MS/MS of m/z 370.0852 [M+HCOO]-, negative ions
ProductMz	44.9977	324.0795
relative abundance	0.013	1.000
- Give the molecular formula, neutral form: C19H16ClNO2
- The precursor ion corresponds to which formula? C20H17ClNO4-
- What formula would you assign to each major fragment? 324.0795 C19H15ClNO2-
- Identify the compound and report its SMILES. Cc1cccc(C)c1NC(=O)C1=Cc2cc(Cl)ccc2OC=C1
- Title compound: 7-chloro-N-(2,6-dimethylphenyl)-1-benzoxepine-4-carboxamide
- Which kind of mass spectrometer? Orbitrap ID-X
- Which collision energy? 20% (normalized)
